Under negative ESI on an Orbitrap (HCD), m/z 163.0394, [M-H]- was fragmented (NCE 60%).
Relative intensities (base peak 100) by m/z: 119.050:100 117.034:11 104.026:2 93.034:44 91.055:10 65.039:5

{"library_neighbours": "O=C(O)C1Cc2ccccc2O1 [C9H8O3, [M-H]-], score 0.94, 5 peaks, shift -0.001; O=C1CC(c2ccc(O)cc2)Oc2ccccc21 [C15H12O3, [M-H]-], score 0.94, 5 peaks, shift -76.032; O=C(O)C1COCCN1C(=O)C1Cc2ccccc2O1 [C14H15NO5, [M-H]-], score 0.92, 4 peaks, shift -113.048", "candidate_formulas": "C4H9ClN4O (+1.1 ppm), C7H10F2S (-2.8 ppm), C9H8O3 (-4.1 ppm)", "formula": "C9H8O3", "np_class": "Shikimates and Phenylpropanoids; Phenylpropanoids (C6-C3)", "name": "p-coumaric acid", "smiles": "O=C(O)C=Cc1ccc(O)cc1", "reported_from": "Olea europaea, Vitis vinifera, Malus pumila, Malus domestica and 292 more"}
